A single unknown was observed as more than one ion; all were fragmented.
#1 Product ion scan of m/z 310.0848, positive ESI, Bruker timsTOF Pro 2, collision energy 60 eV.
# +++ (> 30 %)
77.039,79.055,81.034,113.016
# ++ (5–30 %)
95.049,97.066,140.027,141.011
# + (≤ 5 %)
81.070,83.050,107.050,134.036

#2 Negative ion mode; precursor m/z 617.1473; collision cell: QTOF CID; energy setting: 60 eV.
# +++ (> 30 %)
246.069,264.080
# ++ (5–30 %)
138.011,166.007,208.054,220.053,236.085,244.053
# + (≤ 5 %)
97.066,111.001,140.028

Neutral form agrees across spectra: 309.0775 from 310.0848 as [M+H]+, 309.0773 from 617.1473 as [2M-H]-.
FORMULA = C15H16ClNO4
FRAGMENTS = from the [M+H]+ precursor, 141.011 C7H6ClO+; 113.016 C6H6Cl+; 81.034 C5H5O+; 79.055 C6H7+; 77.039 C6H5+
SMILES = O=C(O)C(NC(=O)C1CC2CCC1O2)c1ccc(Cl)cc1
